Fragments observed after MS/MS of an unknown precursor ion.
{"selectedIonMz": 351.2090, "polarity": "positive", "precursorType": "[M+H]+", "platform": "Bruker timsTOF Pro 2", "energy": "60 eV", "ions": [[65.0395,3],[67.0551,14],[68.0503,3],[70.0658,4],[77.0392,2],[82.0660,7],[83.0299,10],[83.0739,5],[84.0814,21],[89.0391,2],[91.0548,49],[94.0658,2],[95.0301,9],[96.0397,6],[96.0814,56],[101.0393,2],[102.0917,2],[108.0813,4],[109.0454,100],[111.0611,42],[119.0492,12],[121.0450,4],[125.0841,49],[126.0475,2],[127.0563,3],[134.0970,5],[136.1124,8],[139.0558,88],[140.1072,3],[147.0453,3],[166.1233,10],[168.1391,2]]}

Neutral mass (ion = [M+H]+): 351.2090 - 1.0073 = 350.2017 Da.
Filtering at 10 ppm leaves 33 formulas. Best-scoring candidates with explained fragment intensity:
C12H27FN8OS +1.3 ppm, 91%
C19H27FN2O3 +3.3 ppm, 95%
C14H25F3N6O -7.1 ppm, 91%
C12H24F2N8O2 +7.7 ppm, 91%
Chosen: C19H27FN2O3. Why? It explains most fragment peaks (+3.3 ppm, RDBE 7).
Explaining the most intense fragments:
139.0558 C8H8FO+, loss of C11H20N2O2
125.0841 C7H11NO+, loss of C12H17FNO2
119.0492 C8H7O+, loss of C11H21FN2O2
111.0611 C7H8F+, loss of C12H20N2O3
109.0454 C7H6F+, loss of C12H22N2O3; fluorobenzyl
96.0814 C6H10N+, loss of C13H18FNO3
84.0814 C5H10N+, loss of C14H18FNO3
83.0299 C5H4F+, loss of C14H24N2O3
67.0551 C5H7+, loss of C14H21FN2O3
This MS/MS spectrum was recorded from COC1CCN(C2CCCC2NC(=O)COc2cc(C)ccc2F)C1, which has the formula C19H27FN2O3.
